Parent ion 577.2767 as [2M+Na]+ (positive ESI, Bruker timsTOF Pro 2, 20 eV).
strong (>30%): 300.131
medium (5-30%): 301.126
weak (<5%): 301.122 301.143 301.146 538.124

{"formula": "C14H19N3O3"}
